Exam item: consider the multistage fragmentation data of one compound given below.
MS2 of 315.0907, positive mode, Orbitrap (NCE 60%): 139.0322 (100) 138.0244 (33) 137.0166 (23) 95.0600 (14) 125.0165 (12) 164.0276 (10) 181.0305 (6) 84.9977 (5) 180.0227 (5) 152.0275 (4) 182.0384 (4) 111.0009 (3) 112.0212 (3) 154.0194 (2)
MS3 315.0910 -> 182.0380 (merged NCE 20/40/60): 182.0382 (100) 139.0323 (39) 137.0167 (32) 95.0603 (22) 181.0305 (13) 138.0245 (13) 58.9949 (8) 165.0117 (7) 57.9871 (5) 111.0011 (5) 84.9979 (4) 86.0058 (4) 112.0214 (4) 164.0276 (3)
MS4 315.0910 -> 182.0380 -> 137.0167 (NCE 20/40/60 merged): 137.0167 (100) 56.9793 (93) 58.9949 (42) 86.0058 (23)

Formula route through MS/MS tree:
C15H15N4O2S+ -(C8H7NO)-> C7H8N3OS+ -(CH3NO)-> C6H5N2S+
1. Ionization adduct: [M+H]+
2. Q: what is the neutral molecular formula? C15H14N4O2S
3. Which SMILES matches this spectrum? COc1cccc(C=NNC(=O)c2c(C)nc3sccn23)c1
